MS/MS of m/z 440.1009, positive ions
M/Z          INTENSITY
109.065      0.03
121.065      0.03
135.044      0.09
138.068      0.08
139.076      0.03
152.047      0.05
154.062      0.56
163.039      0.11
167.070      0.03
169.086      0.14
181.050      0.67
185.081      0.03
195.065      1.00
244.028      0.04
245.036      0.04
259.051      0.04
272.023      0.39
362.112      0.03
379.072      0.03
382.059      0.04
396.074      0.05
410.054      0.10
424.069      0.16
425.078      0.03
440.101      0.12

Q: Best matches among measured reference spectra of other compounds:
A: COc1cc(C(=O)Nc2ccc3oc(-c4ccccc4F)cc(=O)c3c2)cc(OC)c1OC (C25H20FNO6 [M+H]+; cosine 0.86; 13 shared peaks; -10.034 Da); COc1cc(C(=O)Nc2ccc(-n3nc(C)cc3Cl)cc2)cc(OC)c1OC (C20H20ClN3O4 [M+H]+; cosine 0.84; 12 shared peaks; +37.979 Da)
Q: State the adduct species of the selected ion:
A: [M+H]+
Q: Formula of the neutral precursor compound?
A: C22H18ClN3O5
Q: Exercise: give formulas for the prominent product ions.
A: 424.069 C21H15ClN3O5+; 410.054 C20H13ClN3O5+; 272.023 C13H7ClN3O2+; 195.065 C10H11O4+; 181.050 C9H9O4+; 169.086 C9H13O3+; 163.039 C9H7O3+; 135.044 C8H7O2+
Q: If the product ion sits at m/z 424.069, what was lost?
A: CH4
Q: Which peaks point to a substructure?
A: 135.044 = methylenedioxybenzyl or methoxybenzoyl
Q: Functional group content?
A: amide; methoxy; benzene ring; pyridine; aryl chloride
Q: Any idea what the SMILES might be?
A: COc1cc(C(=O)Nc2ccc(Cl)c(-c3nc4ncccc4o3)c2)cc(OC)c1OC
Q: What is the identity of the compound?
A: N-(4-chloro-3-[1,3]oxazolo[4,5-b]pyridin-2-ylphenyl)-3,4,5-trimethoxybenzamide
Q: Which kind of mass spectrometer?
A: Orbitrap ID-X
Q: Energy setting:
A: 45% (normalized)
